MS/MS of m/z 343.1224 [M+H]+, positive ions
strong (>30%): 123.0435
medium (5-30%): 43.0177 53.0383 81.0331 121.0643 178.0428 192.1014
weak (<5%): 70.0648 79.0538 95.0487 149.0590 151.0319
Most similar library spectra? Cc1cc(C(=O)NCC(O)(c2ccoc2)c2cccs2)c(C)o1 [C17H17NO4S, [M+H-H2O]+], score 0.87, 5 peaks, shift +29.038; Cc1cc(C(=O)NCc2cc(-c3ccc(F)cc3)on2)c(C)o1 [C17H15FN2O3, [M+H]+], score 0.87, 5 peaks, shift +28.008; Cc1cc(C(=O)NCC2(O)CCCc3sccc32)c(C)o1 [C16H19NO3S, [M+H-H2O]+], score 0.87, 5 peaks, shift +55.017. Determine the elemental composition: C17H18N4O2S. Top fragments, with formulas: 192.1014 C11H14NO2+, 178.0428 C8H8N3S+, 123.0435 C7H7O2+, 81.0331 C5H5O+, 53.0383 C4H5+. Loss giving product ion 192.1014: C6H5N3S. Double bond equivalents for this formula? 11. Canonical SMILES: Cc1cc(C(=O)N2CCN(c3ncnc4ccsc34)CC2)c(C)o1. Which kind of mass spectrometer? Orbitrap ID-X. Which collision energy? NCE 60.
